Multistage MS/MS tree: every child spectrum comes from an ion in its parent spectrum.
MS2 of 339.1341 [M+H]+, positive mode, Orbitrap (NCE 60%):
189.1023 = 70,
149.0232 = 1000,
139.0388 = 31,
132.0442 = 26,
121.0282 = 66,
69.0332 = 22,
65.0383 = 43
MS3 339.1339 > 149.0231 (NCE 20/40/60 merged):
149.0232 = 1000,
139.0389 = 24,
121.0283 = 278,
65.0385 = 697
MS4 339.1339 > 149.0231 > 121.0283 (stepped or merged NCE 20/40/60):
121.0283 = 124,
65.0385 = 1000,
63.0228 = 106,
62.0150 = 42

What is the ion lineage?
C19H19N2O4+ -(C11H14N2O)-> C8H5O3+ -(CO)-> C7H5O2+
Formula: C19H18N2O4. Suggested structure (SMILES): Cc1cc(NC(=O)c2ccc3c(c2)OCO3)ccc1N1CCCC1=O.
